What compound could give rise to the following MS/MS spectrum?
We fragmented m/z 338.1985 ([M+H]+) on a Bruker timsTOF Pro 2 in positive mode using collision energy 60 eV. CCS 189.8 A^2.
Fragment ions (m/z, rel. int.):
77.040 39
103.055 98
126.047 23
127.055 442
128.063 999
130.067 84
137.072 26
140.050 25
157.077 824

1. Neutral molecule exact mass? 337.1903
2. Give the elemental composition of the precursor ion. C19H24N5O+
3. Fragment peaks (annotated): 157.077 C10H9N2+; 77.040 C6H5+
4. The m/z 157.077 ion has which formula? C10H9N2+
5. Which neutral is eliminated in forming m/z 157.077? C9H15N3O
6. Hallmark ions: 77.040 = phenyl
7. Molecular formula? C19H23N5O
8. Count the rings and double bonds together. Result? 11
9. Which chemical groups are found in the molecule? amide; benzene ring; pyrazole
10. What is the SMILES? CCn1cc(C(=O)NCc2ccc(-c3ccn[nH]3)cc2)c(C(C)C)n1
